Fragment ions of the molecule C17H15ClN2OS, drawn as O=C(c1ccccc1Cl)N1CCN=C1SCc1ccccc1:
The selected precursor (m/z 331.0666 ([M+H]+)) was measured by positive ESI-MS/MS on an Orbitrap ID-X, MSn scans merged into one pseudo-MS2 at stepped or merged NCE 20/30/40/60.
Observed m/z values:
# tall (30-100%)
331.0664, 139.0055, 138.9944, 91.0540, 75.0228, 65.0385
# medium (5-30%)
182.0367, 129.0100, 110.9995, 93.0334, 84.9838, 74.0150
# short (0-5%)
229.0415, 63.0228, 53.0021, 51.0229
